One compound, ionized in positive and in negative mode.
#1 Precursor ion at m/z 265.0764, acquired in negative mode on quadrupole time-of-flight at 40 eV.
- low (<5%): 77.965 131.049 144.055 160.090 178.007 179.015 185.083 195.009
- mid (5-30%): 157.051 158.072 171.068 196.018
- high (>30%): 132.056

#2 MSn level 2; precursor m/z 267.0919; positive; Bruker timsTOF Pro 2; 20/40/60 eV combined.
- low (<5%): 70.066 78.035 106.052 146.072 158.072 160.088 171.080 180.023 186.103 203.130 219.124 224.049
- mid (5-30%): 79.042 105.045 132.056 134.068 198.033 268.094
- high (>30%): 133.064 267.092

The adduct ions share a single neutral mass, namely 266.0837 from 265.0764 as [M-H]-; 266.0846 from 267.0919 as [M+H]+.
{"formula": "C11H14N4O2S", "fragments": "from the [M-H]- precursor, 196.018 C7H6N3O2S-; 178.007 C7H4N3OS-; 132.056 C7H6N3-; 77.965 NO2S-", "smiles": "Cn1ncc2cc(S(=O)(=O)NC3(C)CC3)cnc21"}
